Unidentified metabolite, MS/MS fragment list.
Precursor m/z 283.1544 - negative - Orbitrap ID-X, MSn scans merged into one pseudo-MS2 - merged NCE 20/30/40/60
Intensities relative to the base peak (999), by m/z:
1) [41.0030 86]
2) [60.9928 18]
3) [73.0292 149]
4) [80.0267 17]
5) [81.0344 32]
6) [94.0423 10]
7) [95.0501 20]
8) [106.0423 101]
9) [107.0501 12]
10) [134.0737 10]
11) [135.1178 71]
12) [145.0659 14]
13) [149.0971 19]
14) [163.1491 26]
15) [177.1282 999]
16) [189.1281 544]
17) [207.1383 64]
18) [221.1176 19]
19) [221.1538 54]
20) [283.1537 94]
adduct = [M-H]-
formula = C15H24O5
smiles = COC(=O)CCC(C=CC=CCCC)C(CO)C(=O)O
name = (4E,6E)-2-(hydroxymethyl)-3-(3-methoxy-3-oxopropyl)deca-4,6-dienoic acid
